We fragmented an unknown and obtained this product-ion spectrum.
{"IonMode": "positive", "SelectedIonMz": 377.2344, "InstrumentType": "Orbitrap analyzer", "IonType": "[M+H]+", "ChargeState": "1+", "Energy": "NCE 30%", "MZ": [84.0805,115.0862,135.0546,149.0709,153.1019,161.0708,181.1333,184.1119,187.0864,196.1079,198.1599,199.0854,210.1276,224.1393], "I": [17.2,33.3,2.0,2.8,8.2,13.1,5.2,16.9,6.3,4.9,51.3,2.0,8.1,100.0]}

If [M+H]+ is correct, the neutral compound is 377.2344 - 1.0073 = 376.2271 Da.
5 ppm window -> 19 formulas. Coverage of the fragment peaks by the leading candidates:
C20H29FN4O2 -0.9 ppm, 99%
C15H32N6O3S +3.9 ppm, 82%
C17H30F2N4O3 -3.9 ppm, 81%
Formula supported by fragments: C20H29FN4O2, -0.9 ppm, RDBE 8.
Formulas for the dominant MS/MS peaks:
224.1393 C11H18N3O2+, loss of C9H12FN
198.1599 C10H20N3O+, loss of C10H10FNO
187.0864 C11H11N2O+, loss of C9H19FN2O
161.0708 C9H9N2O+, loss of C11H21FN2O
153.1019 C8H13N2O+, loss of C12H17FN2O
115.0862 C5H11N2O+, loss of C15H19FN2O
84.0805 C5H10N+, loss of C15H20FN3O2; tetrahydropyridinium (piperidine type)
Pieces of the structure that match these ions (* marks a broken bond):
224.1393 *C(=O)N1CCC(N2CCN(CC)C2=O)CC1
198.1599 *N1CCC(N2CCN(CC)C2=O)CC1
115.0862 *N1CCN(CC)C1=O
84.0805 *C1CCN(*)CC1
Correct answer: C1CN(CC)C(=O)N1C1CCN(C(=O)NC(C)Cc2ccccc2F)CC1 with formula C20H29FN4O2
